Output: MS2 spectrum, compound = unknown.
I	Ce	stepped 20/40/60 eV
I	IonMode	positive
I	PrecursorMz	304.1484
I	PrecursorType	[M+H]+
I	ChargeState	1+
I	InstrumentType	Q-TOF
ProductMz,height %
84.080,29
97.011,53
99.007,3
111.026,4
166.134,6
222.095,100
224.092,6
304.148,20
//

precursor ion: C16H22N3OS+
fragments: 222.095 C12H16NOS+; 166.134 C9H16N3+; 111.026 C6H7S+; 97.011 C5H5S+; 84.080 C5H10N+
formula: C16H21N3OS
name: 1-{2-[(4-methyl-1H-pyrazol-1-yl)methyl]pyrrolidin-1-yl}-3-(thiophen-3-yl)propan-1-one
smiles: Cc1cnn(CC2CCCN2C(=O)CCc2ccsc2)c1
